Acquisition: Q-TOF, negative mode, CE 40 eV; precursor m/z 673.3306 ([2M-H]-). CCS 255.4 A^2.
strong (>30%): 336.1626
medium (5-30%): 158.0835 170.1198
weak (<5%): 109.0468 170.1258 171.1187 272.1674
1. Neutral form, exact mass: 337.1689
2. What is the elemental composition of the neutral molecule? C18H24FNO4
3. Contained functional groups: carboxylic acid; amide; benzene ring; aryl fluoride
4. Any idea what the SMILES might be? CC(CCc1ccccc1F)C(=O)N(CC(=O)O)C1CCOCC1
